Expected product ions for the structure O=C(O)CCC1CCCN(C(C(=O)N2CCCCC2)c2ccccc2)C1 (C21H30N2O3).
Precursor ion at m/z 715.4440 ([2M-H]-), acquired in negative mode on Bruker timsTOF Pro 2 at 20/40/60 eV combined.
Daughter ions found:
[216.140, 0.09] <C14H18NO->|[244.134, 0.25] <C15H18NO2->|[272.132, 0.14]|[357.220, 1.00] <C21H29N2O3->
Collision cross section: 265.8
